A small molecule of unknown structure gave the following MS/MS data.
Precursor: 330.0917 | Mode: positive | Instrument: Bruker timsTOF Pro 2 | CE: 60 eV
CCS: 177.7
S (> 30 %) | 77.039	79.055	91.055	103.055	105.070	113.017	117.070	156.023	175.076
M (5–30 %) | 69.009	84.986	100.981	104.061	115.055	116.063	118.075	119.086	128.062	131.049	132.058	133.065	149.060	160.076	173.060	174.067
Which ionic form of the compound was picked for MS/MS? [M+H]+. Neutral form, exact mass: 329.0834. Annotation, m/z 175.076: C11H11O2+. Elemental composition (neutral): C16H15N3O3S. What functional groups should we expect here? amide, benzene ring. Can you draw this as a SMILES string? CCc1nnc(NC(=O)c2cc(=O)c3c(C)cc(C)cc3o2)s1.
